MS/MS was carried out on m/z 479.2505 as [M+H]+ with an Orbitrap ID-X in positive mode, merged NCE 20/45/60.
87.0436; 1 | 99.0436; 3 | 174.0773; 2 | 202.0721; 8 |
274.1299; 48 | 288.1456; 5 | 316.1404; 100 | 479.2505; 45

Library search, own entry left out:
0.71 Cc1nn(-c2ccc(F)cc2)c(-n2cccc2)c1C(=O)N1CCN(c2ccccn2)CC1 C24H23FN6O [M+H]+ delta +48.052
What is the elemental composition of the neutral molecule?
C24H30N8O3
Molecular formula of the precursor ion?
C24H31N8O3+
Inferred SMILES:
c1cccc(N2CCN(C(=O)CCc3nnc4ccc(N5CCC6(CC5)OCCO6)nn34)CC2)n1
